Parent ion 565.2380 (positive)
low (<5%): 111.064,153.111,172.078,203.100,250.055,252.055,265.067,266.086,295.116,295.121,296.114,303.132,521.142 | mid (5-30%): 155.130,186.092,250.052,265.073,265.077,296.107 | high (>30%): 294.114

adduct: [2M+Na]+
formula: C13H21NO3S
smiles: CCOc1cc(C)c(C(C)C)cc1S(=O)(=O)NC
instrument: Bruker timsTOF Pro 2
collision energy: 60 eV
ccs: 243.1
